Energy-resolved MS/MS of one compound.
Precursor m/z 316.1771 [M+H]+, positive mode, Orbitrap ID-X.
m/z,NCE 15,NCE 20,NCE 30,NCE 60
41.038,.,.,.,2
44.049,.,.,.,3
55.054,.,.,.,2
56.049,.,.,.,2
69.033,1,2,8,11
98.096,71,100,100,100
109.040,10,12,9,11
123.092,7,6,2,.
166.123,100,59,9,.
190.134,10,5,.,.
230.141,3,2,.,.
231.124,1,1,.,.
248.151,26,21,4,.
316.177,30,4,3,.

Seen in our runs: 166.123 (C10H16NO+) tops the low-energy scan, 98.096 (C6H12N+) tops the high-energy scan.
formula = C16H21N5O2
smiles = o1nc(C2CCCCCN2C(=O)C2CC2)nc1-c1cnn(C)c1
